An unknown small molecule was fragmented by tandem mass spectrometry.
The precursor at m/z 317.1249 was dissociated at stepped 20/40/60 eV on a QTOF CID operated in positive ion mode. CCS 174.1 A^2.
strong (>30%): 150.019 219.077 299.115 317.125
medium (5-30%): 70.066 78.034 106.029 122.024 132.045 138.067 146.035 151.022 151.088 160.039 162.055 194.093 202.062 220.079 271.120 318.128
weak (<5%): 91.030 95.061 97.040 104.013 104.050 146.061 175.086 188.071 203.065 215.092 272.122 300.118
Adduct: [M+H]+
Formula: C15H16N4O4
Smiles: CCc1nc(C2CCCN2C(=O)c2ccc(C(=O)O)nc2)no1
